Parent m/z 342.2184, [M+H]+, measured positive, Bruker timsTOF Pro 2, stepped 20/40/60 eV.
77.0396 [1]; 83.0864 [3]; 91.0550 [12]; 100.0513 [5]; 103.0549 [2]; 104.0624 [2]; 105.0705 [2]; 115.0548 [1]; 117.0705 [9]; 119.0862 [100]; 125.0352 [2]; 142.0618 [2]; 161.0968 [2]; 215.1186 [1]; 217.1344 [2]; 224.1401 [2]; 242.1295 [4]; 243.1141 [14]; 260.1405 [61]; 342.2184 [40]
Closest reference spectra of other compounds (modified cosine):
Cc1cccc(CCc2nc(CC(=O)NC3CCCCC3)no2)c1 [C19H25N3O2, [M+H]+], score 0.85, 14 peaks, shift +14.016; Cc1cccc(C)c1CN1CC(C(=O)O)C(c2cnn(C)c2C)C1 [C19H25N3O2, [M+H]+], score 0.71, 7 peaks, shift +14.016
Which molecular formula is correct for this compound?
C20H27N3O2
Product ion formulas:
260.1405 C14H18N3O2+; 243.1141 C14H15N2O2+; 119.0862 C9H11+; 117.0705 C9H9+; 91.0550 C7H7+
Which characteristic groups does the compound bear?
amide, benzene ring
Structure, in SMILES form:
Cc1ccccc1C(C)Cc1nc(CC(=O)NC2CCCCC2)no1
Proper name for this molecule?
N-cyclohexyl-2-{5-[2-(2-methylphenyl)propyl]-1,2,4-oxadiazol-3-yl}acetamide
